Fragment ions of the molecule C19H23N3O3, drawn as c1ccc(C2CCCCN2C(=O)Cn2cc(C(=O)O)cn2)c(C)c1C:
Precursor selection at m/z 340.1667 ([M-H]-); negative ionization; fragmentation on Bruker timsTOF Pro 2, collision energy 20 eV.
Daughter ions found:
s [> 30 %]	214.1234 / 296.1763 / 340.1689
m [5–30 %]	211.0890 / 297.1657
